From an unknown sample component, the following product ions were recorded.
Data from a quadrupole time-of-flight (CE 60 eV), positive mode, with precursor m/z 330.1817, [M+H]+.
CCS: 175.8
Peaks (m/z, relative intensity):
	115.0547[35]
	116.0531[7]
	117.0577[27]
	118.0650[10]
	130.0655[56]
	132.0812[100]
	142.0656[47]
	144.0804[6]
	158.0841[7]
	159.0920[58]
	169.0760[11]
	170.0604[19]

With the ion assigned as [M+H]+, the free molecule has mass 330.1817 - 1.0073 = 329.1744.
Q: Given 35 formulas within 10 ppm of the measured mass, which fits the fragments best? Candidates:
C18H23N3O3 +1.5 ppm, 94%
C16H20FN7 -6.1 ppm, 92%
C14H19N9O +9.6 ppm, 94%
In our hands C18H23N3O3 and C14H19N9O covered the product ions equally; we went with C18H23N3O3 (+1.5 ppm, RDBE 9).
Fragment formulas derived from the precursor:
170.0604 C11H8NO+, loss of C7H16N2O2
169.0760 C11H9N2+, loss of C7H15NO3
159.0920 C10H11N2+, loss of C8H13NO3; tryptophan immonium
142.0656 C10H8N+, loss of C8H16N2O3
132.0812 C9H10N+, loss of C9H14N2O3
130.0655 C9H8N+, loss of C9H16N2O3; indolylmethyl (quinolinium)
118.0650 C8H8N+, loss of C10H16N2O3
117.0577 C8H7N+, loss of C10H17N2O3
115.0547 C9H7+, loss of C9H17N3O3
Each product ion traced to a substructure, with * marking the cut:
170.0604 *C(=O)C(*)Cc1c[nH]c2ccccc12
159.0920 *NC(*)Cc1c[nH]c2ccccc12
142.0656 *C(*)Cc1c[nH]c2ccccc12
132.0812 *Cc1c[nH]c2ccccc12
Everything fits 2-acetamido-3-(1H-indol-3-yl)-N-[(oxolan-3-yl)methyl]propanamide, C18H23N3O3, SMILES CC(=O)NC(Cc1c[nH]c2ccccc12)C(=O)NCC1CCOC1.
